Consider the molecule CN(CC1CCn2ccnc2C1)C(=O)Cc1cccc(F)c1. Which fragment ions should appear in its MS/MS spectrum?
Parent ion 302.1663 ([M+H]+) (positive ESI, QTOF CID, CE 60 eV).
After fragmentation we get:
           mass/charge Relative intensity (%)             annotation
               81.0450                     29                C4H5N2+
              107.0611                     25
              109.0456                     92                 C7H6F+
              119.0612                     34
              120.0684                     30                C7H8N2+
              121.0769                     90
              133.0768                     18
              135.0925                    100
